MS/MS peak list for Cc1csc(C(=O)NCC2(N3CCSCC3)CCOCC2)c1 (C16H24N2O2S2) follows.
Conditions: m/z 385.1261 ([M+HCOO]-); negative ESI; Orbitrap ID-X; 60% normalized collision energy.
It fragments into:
<ions>
  <pt mass="44.998" relInt="100"/>
  <pt mass="97.011" relInt="51"/>
  <pt mass="112.985" relInt="31"/>
</ions>
